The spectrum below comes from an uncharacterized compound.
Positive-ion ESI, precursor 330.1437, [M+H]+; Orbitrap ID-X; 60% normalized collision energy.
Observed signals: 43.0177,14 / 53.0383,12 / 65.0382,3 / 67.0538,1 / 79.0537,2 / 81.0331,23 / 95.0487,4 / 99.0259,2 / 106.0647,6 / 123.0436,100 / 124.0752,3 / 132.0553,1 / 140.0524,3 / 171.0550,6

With [M+H]+ as the ion type, we get M = 330.1437 - 1.0073 = 329.1364.
Mass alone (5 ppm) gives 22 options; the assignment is C17H19N3O4, error -3.4 ppm, RDBE 10.
Product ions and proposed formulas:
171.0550 C10H7N2O+, loss of C7H13NO3
123.0436 C7H7O2+, loss of C10H13N3O2
106.0647 C7H8N+, loss of C10H12N2O4
95.0487 C6H7O+, loss of C11H13N3O3
81.0331 C5H5O+, loss of C12H15N3O3
53.0383 C4H5+, loss of C13H15N3O4
Fragment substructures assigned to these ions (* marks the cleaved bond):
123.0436 *C(=O)c1cc(C)oc1C
95.0487 *c1cc(C)oc1C
Conclusion: 2-[4-(2,5-dimethylfuran-3-carbonyl)piperazine-1-carbonyl]pyridin-3-ol, C17H19N3O4, Cc1cc(C(=O)N2CCN(C(=O)c3ncccc3O)CC2)c(C)o1.
